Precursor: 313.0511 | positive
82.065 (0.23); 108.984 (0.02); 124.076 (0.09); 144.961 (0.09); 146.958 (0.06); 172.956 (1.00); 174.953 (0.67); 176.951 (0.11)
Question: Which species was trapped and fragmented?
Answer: [M+H]+
Question: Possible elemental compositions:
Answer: C11H17ClO6S (+1.2 ppm), C14H14Cl2N2O2 (+1.9 ppm), C12H13Cl2F3N2 (+9.7 ppm); 91 CHNOPSFCl formulas within 10 ppm
Question: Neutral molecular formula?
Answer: C14H14Cl2N2O2
Question: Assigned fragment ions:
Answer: 172.956 C7H3Cl2O+, 144.961 C6H3Cl2+, 82.065 C5H8N+
Question: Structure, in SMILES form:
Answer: Cc1noc(C)c1CCNC(=O)c1c(Cl)cccc1Cl
Question: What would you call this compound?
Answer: 2,6-dichloro-N-[2-(3,5-dimethyl-1,2-oxazol-4-yl)ethyl]benzamide
Question: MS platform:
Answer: Bruker timsTOF Pro 2
Question: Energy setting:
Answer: 40 eV
Question: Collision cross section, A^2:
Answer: 163.8
